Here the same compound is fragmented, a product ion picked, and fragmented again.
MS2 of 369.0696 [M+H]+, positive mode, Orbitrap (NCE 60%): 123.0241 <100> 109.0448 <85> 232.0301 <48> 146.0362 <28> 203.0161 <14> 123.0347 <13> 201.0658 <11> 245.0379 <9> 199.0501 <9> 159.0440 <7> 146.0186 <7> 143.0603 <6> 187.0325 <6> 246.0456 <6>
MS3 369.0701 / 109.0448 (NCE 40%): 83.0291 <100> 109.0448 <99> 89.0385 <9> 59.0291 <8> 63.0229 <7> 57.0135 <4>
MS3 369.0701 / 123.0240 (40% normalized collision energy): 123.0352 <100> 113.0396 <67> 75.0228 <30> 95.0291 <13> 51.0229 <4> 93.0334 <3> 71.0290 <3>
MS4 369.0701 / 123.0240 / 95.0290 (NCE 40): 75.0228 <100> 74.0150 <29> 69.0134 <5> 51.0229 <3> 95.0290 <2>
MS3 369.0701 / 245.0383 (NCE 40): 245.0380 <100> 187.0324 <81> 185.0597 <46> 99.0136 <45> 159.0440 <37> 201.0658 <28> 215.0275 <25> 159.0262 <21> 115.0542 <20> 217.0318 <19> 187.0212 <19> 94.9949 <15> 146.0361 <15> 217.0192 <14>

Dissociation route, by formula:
C19H14FN2O3S+, minus C12H8N2O3S gives C7H6F+
C19H14FN2O3S+, minus C12H10N2O2S gives C7H4FO+, minus CO gives C6H4F+
C19H14FN2O3S+, minus C7H5FO gives C12H9N2O2S+
Predicted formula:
C19H13FN2O3S
Give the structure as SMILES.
O=C(CSc1ccc(-c2ccc3c(c2)OCO3)nn1)c1ccc(F)cc1
